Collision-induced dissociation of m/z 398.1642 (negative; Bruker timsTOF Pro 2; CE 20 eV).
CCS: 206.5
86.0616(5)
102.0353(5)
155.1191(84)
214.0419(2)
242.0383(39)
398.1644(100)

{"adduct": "[M-H]-", "neutral_mass": "399.1714", "formula": "C22H26ClN3O2", "precursor_ion": "C22H25ClN3O2-", "fragments": "242.0383 C14H9ClNO-, 155.1191 C8H15N2O-, 86.0616 C4H8NO-", "smiles": "CC(C)C(=O)N1CCN(C(=O)NC(c2ccccc2)c2ccc(Cl)cc2)CC1"}
